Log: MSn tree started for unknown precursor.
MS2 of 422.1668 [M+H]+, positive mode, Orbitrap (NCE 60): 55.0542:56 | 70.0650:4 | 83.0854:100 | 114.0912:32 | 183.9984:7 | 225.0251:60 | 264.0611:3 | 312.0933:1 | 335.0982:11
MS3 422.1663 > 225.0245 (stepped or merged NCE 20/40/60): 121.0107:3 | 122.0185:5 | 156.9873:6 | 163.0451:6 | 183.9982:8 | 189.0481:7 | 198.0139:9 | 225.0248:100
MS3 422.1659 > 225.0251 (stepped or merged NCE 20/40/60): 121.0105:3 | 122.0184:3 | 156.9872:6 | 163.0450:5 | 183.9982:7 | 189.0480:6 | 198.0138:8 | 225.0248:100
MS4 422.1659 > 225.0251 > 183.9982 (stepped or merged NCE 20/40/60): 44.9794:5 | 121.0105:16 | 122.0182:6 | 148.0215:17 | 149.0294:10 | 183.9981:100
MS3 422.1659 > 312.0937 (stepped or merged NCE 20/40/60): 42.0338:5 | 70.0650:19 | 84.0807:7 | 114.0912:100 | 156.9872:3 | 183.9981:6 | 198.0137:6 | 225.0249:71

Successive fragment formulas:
C21H29ClN3O2S+ -(C11H19NO2)-> C10H10ClN2S+ -(C2H3N)-> C8H7ClNS+
C21H29ClN3O2S+ -(C7H10O)-> C14H19ClN3OS+
Chemical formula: C21H28ClN3O2S. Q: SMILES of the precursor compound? Cc1c(Cl)ccc2sc(N(CCN3CCOCC3)C(=O)C3CCCCC3)nc12.
